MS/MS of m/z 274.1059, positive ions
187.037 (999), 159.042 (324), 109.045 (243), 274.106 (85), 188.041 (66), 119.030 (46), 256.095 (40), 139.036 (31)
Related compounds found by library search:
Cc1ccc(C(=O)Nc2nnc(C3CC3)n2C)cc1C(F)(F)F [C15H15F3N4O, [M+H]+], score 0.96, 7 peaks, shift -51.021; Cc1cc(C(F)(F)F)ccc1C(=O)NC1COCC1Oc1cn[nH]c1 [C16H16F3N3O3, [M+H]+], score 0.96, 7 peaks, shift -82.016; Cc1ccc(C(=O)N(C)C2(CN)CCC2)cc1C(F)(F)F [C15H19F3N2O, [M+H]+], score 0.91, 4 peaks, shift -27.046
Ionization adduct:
[M+H]+
Which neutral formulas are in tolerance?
C16H16FNS (-0.5 ppm), C10H15F4NO3 (-0.7 ppm), C13H14F3NO2 (+3.5 ppm), C13H17F2NOS (-4.6 ppm), C6H11F4N7O (+9.2 ppm); 29 CHNOPSFCl formulas within 10 ppm
Formula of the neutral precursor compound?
C13H14F3NO2
Peak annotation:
187.037 C9H6F3O+; 159.042 C8H6F3+; 119.030 C8H4F+
Name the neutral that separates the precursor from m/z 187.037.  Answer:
C4H9NO
Elucidated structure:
Cc1ccc(C(=O)NC2CC(O)C2)cc1C(F)(F)F
Instrument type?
Bruker timsTOF Pro 2
Collision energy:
20/40/60 eV combined
